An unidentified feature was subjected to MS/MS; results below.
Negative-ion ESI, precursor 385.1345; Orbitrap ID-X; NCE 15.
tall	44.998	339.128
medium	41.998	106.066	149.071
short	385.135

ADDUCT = [M+HCOO]-
FORMULA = C18H20N4OS
SMILES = C(CNC(=O)Nc1ccccc1C)c1nc(-c2cccs2)cn1C
